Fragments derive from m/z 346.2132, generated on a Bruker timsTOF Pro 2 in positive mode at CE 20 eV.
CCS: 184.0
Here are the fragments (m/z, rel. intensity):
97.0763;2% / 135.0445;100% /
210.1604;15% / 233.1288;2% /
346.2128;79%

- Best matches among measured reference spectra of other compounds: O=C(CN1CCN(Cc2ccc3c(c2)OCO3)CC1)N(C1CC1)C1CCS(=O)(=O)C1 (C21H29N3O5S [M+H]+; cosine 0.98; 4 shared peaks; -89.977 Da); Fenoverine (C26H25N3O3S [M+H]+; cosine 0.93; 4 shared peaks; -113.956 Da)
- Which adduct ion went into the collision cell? [M+H]+
- Monoisotopic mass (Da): 345.2052
- Molecular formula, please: C19H27N3O3
- Fragment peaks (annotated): 210.1604 C11H20N3O+; 135.0445 C8H7O2+
- Identity: 2-{4-[(1,3-dioxaindan-5-yl)methyl]piperazin-1-yl}-N-(1-cyclopropylethyl)acetamide
- Resolved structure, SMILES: CC(NC(=O)CN1CCN(Cc2ccc3c(c2)OCO3)CC1)C1CC1
